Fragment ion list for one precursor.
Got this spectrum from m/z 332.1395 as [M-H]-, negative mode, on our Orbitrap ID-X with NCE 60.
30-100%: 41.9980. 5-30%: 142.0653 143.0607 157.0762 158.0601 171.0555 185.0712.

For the [M-H]- case the neutral comes to 332.1395 + 1.0073 = 333.1468 Da.
With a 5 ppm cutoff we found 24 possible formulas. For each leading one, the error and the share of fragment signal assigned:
C10H17F2N9O2 -1.7 ppm, 87%
C13H16FN9O +1.8 ppm, 100%
C20H19N3O2 -2.9 ppm, 100%
C11H21FN7O2P -3.2 ppm, 87%
Equal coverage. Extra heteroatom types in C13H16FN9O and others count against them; C20H19N3O2 stands (-2.9 ppm, RDBE 13).
Peak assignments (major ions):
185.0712 C11H9N2O-, loss of C9H9NO
171.0555 C10H7N2O-, loss of C10H11NO
157.0762 C10H9N2-, loss of C10H9NO2
143.0607 C9H7N2-, loss of C11H11NO2
142.0653 C10H8N-, loss of C10H10N2O2
41.9980 CNO-, loss of C19H18N2O; cyanate
These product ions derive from CC(NC(=O)Cn1cnc(-c2ccccc2)cc1=O)c1ccccc1, molecular formula C20H19N3O2.
